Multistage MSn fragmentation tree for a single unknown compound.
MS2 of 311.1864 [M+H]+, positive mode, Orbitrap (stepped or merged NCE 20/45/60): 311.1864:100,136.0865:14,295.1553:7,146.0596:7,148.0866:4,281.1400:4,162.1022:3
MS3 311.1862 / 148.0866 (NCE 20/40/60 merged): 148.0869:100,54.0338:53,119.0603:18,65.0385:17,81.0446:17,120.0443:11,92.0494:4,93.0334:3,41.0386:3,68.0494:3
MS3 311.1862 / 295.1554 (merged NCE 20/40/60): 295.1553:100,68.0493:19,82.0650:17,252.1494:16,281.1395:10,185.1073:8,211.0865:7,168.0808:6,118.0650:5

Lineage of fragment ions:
C18H23N4O+, minus C10H13NO gives C8H10N3+
C18H23N4O+, minus CH4 gives C17H19N4O+
FORMULA	C18H22N4O
SMILES	COc1ccccc1N1CCN(c2ccnc(C3CC3)n2)CC1
